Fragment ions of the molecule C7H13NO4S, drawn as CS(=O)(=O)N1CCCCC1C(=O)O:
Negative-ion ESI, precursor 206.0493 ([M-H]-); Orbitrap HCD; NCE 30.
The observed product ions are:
63.9620 8
78.9855 49
128.0713 100
206.0488 9
